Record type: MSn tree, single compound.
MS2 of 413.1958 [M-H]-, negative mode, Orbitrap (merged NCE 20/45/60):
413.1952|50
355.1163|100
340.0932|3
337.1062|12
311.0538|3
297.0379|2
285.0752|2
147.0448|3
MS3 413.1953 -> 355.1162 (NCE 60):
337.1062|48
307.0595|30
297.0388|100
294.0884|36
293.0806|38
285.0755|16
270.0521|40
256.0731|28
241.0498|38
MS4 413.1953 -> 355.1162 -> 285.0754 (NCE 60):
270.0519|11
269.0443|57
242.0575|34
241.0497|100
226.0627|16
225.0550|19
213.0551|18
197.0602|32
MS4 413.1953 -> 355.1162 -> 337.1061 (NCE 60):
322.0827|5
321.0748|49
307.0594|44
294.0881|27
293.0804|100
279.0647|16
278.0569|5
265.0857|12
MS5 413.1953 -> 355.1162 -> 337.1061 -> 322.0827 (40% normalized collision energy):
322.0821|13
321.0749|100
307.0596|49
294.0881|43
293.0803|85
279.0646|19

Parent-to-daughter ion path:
C24H29O6- -(C4H10)-> C20H19O6- -(C4H6O)-> C16H13O5-
C24H29O6- -(C4H10)-> C20H19O6- -(H2O)-> C20H17O5- -(CH3)-> C19H14O5-
formula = C24H30O6
name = Myrtucommulone B
smiles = CC(C)C(=O)c1c(O)cc(O)c2c1OC1=C(C(=O)C(C)(C)C(=O)C1(C)C)C2C(C)C
